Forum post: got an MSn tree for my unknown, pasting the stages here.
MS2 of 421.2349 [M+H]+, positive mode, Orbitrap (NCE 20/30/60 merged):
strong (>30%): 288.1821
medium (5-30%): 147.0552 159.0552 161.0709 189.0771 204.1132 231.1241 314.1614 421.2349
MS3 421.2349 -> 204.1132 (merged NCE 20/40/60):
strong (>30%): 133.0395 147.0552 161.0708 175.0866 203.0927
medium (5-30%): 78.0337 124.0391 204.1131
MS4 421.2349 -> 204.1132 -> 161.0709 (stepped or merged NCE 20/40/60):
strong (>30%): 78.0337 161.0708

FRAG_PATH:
C23H29N6O2+ -(C12H15N3O)-> C11H14N3O+ -(C2H5N)-> C9H9N2O+
Identify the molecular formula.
C23H28N6O2
Proposed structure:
CC(C)c1noc(-c2cccnc2N2CCCN(C(=O)NCc3ccccc3)CC2)n1
What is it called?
N-BENZYL-4-{3-[3-(PROPAN-2-YL)-1,2,4-OXADIAZOL-5-YL]PYRIDIN-2-YL}-1,4-DIAZEPANE-1-CARBOXAMIDE
